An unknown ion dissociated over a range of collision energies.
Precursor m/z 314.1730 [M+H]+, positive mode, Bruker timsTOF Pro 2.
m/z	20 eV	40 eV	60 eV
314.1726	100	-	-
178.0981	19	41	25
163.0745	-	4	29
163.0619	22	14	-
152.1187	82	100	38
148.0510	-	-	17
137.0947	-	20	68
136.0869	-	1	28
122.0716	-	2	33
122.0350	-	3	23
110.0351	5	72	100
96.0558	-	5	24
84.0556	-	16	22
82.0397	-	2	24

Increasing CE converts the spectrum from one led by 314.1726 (C15H20N7O+) to one led by 110.0351 (C4H4N3O+).
Assign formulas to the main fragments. 178.0981 C9H12N3O+; 163.0619 C7H7N4O+; 152.1187 C8H14N3+; 148.0510 C7H6N3O+; 136.0869 C7H10N3+; 122.0716 C6H8N3+; 122.0350 C5H4N3O+; 110.0351 C4H4N3O+. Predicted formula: C15H19N7O. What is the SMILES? CC(C)(C)c1ccc(NC(=O)Nc2ccn(CCC#N)n2)nn1.
